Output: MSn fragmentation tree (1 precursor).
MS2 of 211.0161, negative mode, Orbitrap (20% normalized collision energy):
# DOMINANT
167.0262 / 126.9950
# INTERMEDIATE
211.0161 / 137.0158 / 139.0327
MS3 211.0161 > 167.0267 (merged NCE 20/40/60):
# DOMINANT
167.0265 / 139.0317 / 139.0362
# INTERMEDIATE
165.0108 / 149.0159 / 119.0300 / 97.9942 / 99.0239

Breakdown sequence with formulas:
C10H8ClO3- -(CO2)-> C9H8ClO-
{"adduct": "[M-H]-", "formula": "C10H9ClO3", "smiles": "O=C(O)CC1OCc2cc(Cl)ccc21"}
